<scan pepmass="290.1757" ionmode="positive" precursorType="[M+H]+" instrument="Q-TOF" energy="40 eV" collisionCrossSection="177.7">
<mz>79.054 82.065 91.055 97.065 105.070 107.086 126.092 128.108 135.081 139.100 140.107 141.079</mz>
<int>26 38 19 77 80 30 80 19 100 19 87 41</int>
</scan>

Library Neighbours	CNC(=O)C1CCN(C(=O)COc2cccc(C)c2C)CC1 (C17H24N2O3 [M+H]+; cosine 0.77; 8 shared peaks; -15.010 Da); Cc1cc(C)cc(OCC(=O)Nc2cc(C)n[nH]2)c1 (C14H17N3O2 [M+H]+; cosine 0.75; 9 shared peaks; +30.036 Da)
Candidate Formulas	C17H23NO3 (+2.2 ppm), C12H24ClN5O (+5.1 ppm), C11H24N5O2P (+5.7 ppm), C12H23F4NO2 (+6.7 ppm), C14H27NO3S (-9.5 ppm); 11 CHNOPSFCl formulas within 10 ppm
Formula	C17H23NO3
Precursor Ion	C17H24NO3+
Fragments	141.079 C7H11NO2+, 140.107 C8H14NO+, 135.081 C9H11O+, 126.092 C7H12NO+, 107.086 C8H11+, 105.070 C8H9+, 97.065 C6H9O+, 82.065 C5H8N+
Smiles	c1c(C)cc(C)cc1OCC(=O)N1CCC2(CCOC2)C1
